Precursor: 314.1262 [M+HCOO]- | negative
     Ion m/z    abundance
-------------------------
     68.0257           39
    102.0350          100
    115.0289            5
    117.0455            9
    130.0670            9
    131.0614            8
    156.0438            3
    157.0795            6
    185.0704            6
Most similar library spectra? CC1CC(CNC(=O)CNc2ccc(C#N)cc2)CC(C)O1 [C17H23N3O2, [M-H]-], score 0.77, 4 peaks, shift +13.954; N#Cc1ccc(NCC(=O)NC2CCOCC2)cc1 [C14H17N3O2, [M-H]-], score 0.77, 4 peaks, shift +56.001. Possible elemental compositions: C14H15N5O (+1.3 ppm), C10H20FNO6 (+2.0 ppm), C13H20ClN3O (-5.5 ppm), C13H19NO5 (+6.2 ppm), C10H21ClFN3O2 (-9.8 ppm); 16 CHNOPSFCl formulas within 10 ppm. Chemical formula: C14H15N5O. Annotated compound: 4-{3-hydroxy-3-[(1H-1,2,3-triazol-1-yl)methyl]pyrrolidin-1-yl}benzonitrile. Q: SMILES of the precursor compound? n1nccn1CC1(O)CCN(c2ccc(C#N)cc2)C1. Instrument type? Bruker timsTOF Pro 2. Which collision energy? 60 eV. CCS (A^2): 173.1.
